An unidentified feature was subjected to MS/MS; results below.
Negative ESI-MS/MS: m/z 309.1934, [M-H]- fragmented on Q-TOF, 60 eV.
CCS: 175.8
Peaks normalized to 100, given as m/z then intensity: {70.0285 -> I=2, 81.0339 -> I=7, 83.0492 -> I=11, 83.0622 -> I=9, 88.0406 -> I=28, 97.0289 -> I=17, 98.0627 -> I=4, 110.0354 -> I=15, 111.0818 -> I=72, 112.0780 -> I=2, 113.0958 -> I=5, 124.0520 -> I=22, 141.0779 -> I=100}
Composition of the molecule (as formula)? C15H26N4O3
functional_groups: amide
Translate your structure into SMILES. CC(OC1CCCCCC1)C(=O)NCCCc1nc(=O)[nH][nH]1
Common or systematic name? 2-(cycloheptyloxy)-N-[3-(5-oxo-2,5-dihydro-1H-1,2,4-triazol-3-yl)propyl]propanamide
